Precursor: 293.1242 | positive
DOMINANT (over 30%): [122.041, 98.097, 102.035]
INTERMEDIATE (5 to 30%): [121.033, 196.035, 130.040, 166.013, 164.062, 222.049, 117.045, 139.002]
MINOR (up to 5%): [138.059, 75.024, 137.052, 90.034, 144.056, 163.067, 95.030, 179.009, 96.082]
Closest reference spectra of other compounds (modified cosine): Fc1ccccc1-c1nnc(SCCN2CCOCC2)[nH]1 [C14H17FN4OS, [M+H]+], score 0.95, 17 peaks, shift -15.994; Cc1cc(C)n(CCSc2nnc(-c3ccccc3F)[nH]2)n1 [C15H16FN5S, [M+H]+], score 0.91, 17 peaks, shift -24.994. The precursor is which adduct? [M+H]+. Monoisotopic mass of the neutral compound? 292.1158. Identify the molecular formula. C14H17FN4S. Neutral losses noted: C4H9N (pyrrolidine) to 222.049. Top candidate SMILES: Fc1ccccc1-c1nnc(SCCN2CCCC2)[nH]1. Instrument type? Bruker timsTOF Pro 2. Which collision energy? 60 eV. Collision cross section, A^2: 161.8.
